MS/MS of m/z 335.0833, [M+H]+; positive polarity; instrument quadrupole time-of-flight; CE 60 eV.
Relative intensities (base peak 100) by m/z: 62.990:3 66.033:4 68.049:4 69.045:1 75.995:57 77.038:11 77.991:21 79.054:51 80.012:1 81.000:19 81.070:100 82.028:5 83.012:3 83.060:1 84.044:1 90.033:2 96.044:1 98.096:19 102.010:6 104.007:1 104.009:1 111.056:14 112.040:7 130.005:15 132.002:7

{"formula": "C13H19ClN2O4S", "smiles": "Cc1noc(Cl)c1CC(=O)NC1CCCC(S(C)(=O)=O)C1"}
